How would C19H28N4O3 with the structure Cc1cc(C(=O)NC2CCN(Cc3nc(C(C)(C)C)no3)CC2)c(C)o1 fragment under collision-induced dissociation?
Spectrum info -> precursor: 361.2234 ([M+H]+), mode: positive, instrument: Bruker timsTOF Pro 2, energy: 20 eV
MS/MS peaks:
123.045 7 C7H7O2+
192.103 15 C11H14NO2+
235.145 100 C13H19N2O2+
361.224 34 C19H29N4O3+
Ion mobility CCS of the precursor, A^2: 195.4
